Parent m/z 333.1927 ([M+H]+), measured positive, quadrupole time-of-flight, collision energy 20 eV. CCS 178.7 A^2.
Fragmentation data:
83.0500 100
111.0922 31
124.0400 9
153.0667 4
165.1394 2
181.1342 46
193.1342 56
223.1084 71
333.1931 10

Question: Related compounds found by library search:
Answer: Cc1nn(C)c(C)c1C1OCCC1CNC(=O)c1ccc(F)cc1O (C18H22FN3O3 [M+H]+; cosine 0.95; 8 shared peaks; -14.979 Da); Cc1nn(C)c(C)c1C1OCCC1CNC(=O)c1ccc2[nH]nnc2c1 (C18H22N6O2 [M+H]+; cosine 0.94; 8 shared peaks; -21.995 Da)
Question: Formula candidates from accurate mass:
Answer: C17H24N4O3 (+1.8 ppm), C15H29N2O4P (-3.2 ppm), C16H28O7 (+5.8 ppm), C17H24F4N2 (-6.4 ppm), C13H20N10O (+9.8 ppm); 26 CHNOPSFCl formulas within 10 ppm
Question: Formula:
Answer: C17H24N4O3
Question: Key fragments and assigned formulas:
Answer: 223.1084 C11H15N2O3+, 193.1342 C11H17N2O+, 181.1342 C10H17N2O+, 153.0667 C7H9N2O2+, 124.0400 C6H6NO2+, 111.0922 C6H11N2+, 83.0500 C5H7O+
Question: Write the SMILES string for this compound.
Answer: Cc1noc(C)c1C(=O)NCC1CCOC1c1c(C)nn(C)c1C
